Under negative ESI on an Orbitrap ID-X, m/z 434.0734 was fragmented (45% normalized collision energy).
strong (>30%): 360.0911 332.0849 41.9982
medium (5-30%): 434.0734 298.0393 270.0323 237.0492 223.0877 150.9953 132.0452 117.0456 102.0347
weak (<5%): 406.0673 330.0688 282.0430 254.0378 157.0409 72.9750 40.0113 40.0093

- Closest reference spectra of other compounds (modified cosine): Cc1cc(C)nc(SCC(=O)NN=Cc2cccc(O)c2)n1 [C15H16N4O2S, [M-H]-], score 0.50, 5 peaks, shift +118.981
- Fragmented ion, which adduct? [M-H]-
- Elemental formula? C23H18ClN3O2S
- Key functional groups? amide, lactam, thioether, benzene ring, aryl chloride
- Structure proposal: O=C(NN=Cc1ccc(Cl)cc1)c1ccc(N2C(=O)CSC2c2ccccc2)cc1
